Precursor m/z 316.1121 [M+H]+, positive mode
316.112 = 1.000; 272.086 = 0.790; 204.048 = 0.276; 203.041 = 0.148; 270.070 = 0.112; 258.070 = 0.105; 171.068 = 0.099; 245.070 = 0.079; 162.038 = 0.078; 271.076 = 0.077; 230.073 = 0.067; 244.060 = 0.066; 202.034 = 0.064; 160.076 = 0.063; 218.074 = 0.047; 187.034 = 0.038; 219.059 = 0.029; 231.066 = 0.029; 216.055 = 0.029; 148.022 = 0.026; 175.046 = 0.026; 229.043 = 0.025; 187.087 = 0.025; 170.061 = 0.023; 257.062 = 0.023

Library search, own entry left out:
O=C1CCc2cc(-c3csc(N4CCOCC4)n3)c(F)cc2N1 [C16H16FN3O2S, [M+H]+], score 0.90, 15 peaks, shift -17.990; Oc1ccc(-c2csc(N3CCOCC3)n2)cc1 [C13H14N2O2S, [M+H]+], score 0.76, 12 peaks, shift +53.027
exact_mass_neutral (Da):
315.1041
Neutral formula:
C16H17N3O2S
Structural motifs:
lactam; benzene ring; morpholine; thiazole
Translate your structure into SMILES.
O=C1CCc2cc(-c3csc(N4CCOCC4)n3)ccc2N1
Instrument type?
Bruker timsTOF Pro 2
CE:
40 eV
Collision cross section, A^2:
180.2
